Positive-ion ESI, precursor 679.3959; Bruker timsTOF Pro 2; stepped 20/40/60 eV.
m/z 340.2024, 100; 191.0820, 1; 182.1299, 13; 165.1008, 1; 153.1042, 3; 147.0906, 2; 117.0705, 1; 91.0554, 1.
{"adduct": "[2M+H]+", "formula": "C20H25N3O2", "precursor_ion": "C40H51N6O4+", "fragments": "340.2024 C20H26N3O2+; 182.1299 C9H16N3O+", "name": "1-[(3S,4R)-3-(hydroxymethyl)-4-(1-methyl-1H-pyrazol-4-yl)pyrrolidin-1-yl]-5-phenylpent-4-en-1-one", "smiles": "Cn1cc(C2CN(C(=O)CCC=Cc3ccccc3)CC2CO)cn1"}
